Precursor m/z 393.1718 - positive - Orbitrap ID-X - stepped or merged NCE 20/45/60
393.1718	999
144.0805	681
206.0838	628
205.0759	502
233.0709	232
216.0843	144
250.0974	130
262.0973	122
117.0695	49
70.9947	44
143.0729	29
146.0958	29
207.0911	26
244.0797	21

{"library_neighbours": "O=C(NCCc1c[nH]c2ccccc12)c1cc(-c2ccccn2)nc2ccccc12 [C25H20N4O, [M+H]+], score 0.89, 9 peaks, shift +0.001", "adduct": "[M+H]+", "candidate_formulas": "C25H20N4O (+2.1 ppm), C11H23F3N6O6 (+3.6 ppm), C13H30ClFN4O4S (-3.8 ppm), C14H28N6O3S2 (-4.9 ppm); 56 CHNOPSFCl formulas within 5 ppm", "formula": "C25H20N4O", "fragments": "262.0973 C16H12N3O+; 250.0974 C15H12N3O+; 233.0709 C15H9N2O+; 206.0838 C14H10N2+; 205.0759 C14H9N2+; 144.0805 C10H10N+", "class": "Organoheterocyclic compounds > Quinolines and derivatives > Quinoline carboxamides", "smiles": "O=C(NCCc1c[nH]c2ccccc12)c1cc(-c2ccncc2)nc2ccccc12"}
